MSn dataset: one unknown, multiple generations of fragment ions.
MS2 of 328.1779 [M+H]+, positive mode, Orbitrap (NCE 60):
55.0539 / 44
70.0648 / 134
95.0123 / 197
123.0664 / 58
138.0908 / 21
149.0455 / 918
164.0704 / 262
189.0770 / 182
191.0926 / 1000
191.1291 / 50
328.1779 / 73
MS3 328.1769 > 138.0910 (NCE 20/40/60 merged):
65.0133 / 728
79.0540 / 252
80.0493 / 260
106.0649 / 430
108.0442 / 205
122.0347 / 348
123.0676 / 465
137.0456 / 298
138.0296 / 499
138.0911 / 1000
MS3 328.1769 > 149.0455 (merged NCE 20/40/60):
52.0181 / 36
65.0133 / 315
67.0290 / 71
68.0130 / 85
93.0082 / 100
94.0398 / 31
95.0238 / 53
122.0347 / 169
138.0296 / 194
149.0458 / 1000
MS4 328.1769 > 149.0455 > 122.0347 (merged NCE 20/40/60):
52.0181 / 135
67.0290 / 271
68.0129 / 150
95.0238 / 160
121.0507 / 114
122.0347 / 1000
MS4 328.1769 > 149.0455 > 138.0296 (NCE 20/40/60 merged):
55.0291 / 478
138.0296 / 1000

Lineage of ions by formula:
C17H22N5O2+ -(C9H10N4O)-> C8H12NO+
C17H22N5O2+ -(C11H17NO)-> C6H5N4O+ -(CHN)-> C5H4N3O+
formula: C17H21N5O2
smiles: COc1ccc(C)cc1NC(=O)Nc1cnc(N2CCCC2)nc1
